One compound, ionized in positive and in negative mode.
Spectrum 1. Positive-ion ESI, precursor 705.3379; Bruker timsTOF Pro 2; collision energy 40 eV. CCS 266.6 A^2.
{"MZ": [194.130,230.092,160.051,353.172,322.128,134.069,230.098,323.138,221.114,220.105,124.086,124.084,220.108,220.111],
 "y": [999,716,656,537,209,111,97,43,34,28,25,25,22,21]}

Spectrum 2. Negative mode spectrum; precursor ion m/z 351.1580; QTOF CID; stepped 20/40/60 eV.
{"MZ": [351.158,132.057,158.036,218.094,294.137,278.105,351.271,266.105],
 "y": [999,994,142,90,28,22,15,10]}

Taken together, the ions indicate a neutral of 352.1653 from 705.3379 as [2M+H]+; 352.1653 from 351.1580 as [M-H]-.
FORMULA: C18H20N6O2
FRAGMENTS: from the [2M+H]+ precursor, 353.172 C18H21N6O2+; 230.092 C12H12N3O2+; 194.130 C10H16N3O+; 160.051 C8H6N3O+
SMILES: CN1C(=O)CCC(C(=O)Nc2nc3ccccc3[nH]2)C1c1ccnn1C
